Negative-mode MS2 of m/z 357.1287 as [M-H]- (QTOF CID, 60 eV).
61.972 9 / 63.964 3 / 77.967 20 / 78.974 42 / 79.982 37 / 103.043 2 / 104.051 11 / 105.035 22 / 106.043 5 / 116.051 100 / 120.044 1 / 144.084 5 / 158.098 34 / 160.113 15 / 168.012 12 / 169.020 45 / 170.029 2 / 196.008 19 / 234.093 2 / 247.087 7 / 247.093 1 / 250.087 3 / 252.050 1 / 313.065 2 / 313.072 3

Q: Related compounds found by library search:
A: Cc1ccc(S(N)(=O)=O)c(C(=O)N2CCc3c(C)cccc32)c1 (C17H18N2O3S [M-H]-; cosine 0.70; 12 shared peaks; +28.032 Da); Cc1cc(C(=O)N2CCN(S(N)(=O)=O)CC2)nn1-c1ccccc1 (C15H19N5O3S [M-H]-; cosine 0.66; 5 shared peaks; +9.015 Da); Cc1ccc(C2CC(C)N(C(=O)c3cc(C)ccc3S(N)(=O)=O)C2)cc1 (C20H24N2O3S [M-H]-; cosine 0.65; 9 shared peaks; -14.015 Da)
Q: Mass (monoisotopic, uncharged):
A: 358.1351
Q: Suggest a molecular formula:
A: C19H22N2O3S
Q: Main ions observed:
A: 169.020 C7H7NO2S-, 158.098 C11H12N-, 116.051 C8H6N-, 79.982 H2NO2S-, 78.974 HNO2S-
Q: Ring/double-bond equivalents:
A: 10
Q: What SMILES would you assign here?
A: Cc1ccc(S(N)(=O)=O)c(C(=O)N2CC(C(C)C)c3ccccc32)c1
